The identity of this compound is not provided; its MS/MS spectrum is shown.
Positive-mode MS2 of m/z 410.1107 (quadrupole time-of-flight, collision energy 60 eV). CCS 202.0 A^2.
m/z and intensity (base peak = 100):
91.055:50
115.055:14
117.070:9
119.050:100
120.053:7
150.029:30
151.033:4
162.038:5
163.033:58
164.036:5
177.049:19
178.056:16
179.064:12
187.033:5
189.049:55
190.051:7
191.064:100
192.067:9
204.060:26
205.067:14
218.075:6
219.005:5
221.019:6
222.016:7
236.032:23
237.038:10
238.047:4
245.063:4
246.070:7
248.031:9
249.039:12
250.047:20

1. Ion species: [M+H]+
2. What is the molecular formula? C20H19N5OS2
3. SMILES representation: Cc1ccc(-c2nnc(CSc3nc(N)c4c5c(sc4n3)CCCC5)o2)cc1
